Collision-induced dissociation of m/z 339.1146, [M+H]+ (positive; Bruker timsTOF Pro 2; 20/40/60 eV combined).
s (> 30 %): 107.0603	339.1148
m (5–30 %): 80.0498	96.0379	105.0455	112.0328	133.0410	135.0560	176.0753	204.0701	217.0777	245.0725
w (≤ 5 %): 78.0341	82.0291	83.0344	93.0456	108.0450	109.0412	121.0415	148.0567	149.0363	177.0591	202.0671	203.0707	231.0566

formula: C19H15FN2O3
smiles: O=C(COc1ccccc1)Nc1ccc(Oc2ccc(F)cc2)nc1
